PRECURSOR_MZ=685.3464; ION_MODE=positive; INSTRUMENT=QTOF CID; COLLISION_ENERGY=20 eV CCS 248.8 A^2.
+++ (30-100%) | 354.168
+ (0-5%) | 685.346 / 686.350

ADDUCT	[2M+Na]+
FORMULA	C19H25NO4
PRECURSOR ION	C38H50N2NaO8+
FRAGMENTS	354.168 C19H25NNaO4+
